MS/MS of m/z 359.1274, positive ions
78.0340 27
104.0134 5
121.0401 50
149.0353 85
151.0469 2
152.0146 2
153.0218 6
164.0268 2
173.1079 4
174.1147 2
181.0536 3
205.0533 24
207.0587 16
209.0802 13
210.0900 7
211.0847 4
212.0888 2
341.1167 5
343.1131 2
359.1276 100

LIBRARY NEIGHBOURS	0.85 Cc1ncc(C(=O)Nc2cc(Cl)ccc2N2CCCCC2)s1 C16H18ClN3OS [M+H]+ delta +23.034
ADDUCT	[M+H]+
NEUTRAL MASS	358.1197
FORMULA	C18H19ClN4O2
GROUPS	amide; aniline nitrogen; benzene ring; pyridine; piperidine; aryl chloride
NAME	N5-[5-chloro-2-(piperidin-1-yl)phenyl]pyridine-2,5-dicarboxamide
SMILES	NC(=O)c1ccc(C(=O)Nc2cc(Cl)ccc2N2CCCCC2)cn1
INSTRUMENT	Bruker timsTOF Pro 2
COLLISION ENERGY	stepped 20/40/60 eV
CCS	188.3
